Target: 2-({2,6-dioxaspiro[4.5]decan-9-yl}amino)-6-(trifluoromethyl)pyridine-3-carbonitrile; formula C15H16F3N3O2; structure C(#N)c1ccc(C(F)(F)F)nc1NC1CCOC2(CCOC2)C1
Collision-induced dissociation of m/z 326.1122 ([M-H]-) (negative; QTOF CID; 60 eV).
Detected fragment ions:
89.015 [4%] 91.031 [4%] 116.025 [73%] 159.017 [8%] 161.033 [11%] 165.027 [4%] 167.042 [6%] 168.036 [3%] 184.012 [7%] 185.034 [100%] 186.028 [78%] 212.041 [11%] 212.049 [2%]
